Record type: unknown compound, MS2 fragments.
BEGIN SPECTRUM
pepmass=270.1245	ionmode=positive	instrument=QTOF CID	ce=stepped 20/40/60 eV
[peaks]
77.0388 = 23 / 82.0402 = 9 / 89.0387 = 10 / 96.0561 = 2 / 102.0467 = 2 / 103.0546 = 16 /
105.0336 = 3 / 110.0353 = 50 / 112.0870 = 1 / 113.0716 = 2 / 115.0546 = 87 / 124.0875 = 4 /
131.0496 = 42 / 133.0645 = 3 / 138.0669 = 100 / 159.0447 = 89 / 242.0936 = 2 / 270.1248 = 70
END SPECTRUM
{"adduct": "[M+H]+", "formula": "C15H15N3O2", "smiles": "CCn1nccc1NC(=O)C1=Cc2ccccc2OC1"}
